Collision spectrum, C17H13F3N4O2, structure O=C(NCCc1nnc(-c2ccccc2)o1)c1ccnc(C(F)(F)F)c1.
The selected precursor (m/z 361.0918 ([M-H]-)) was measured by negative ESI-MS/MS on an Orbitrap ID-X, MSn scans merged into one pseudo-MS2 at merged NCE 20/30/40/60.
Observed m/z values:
189.0282 (Intensität 1.00)
41.9983 (Intensität 0.50)
159.0560 (Intensität 0.12)
146.0222 (Intensität 0.09)
117.0457 (Intensität 0.07)
361.0922 (Intensität 0.05)
68.9957 (Intensität 0.02)
